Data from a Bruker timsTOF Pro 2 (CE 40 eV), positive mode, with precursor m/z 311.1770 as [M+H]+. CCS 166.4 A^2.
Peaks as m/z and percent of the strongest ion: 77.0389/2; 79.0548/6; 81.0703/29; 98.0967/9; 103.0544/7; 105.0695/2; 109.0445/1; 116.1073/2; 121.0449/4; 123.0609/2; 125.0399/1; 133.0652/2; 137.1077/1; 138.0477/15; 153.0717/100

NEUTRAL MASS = 310.1693
FORMULA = C16H23FN2O3
SMILES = COc1cc(CCNC(=O)NCC2CCC(O)C2)ccc1F
NAME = 1-[2-(4-fluoro-3-methoxyphenyl)ethyl]-3-[(3-hydroxycyclopentyl)methyl]urea
